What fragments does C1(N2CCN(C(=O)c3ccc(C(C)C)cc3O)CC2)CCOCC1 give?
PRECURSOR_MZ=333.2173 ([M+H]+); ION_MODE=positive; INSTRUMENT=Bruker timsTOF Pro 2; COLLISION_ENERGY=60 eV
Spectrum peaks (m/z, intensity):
77.0387; 66
79.0540; 76
87.0916; 138
91.0546; 269
99.0920; 138
107.0491; 122
115.0546; 76
119.0494; 265
120.0575; 700
148.0525; 918
163.0758; 999
171.1487; 88
